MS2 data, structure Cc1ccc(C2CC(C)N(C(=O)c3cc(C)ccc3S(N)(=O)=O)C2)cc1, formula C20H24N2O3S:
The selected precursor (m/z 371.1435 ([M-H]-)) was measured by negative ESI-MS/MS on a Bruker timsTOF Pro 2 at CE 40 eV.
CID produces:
abundant, > 30 %: 371.1439. less abundant, 5–30 %: 79.9815,170.0281,189.1037,239.0501,307.1823,308.1656. low abundance, ≤ 5 %: 265.1349.
